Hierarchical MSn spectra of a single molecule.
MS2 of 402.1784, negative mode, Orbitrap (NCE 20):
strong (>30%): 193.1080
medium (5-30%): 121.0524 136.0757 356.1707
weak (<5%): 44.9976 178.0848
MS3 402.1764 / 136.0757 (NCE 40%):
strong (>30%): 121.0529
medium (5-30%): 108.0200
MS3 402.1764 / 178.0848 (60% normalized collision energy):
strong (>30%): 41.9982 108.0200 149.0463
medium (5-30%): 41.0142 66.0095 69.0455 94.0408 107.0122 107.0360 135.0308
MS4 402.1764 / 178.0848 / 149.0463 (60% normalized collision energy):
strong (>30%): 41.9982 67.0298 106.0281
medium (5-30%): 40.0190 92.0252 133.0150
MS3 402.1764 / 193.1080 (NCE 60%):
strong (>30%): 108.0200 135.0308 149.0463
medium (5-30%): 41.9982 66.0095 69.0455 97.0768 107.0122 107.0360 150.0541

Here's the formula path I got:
C19H24N5O5-, minus C13H16NO5 gives C6H8N4-
Q: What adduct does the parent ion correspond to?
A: [M+HCOO]-
Q: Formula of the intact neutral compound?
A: C18H23N5O3
Q: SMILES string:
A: COc1ccc(NC(=O)Nc2cnc(OC)nc2N2CCCC2)c(C)c1
